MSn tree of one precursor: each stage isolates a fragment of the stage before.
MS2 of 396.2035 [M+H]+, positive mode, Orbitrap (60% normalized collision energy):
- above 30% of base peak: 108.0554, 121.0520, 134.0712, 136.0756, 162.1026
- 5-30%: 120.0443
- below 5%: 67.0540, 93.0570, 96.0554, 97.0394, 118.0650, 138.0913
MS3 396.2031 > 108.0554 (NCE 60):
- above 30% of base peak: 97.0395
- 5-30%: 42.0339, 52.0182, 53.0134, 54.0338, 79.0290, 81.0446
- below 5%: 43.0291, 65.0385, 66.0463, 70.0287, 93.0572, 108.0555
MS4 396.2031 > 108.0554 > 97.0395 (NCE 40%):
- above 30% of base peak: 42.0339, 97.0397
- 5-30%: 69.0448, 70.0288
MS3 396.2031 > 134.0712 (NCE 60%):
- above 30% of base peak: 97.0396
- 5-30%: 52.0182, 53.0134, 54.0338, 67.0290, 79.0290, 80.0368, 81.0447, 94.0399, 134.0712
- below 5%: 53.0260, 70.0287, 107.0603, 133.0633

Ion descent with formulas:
C21H26N5O3+ -(C16H20N2O3)-> C5H6N3+
C21H26N5O3+ -(C14H18N2O3)-> C7H8N3+
Question: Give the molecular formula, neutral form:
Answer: C21H25N5O3
Question: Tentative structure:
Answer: COc1ccccc1N1CC(C(=O)NC2CCCN(c3ncccn3)C2)CC1=O
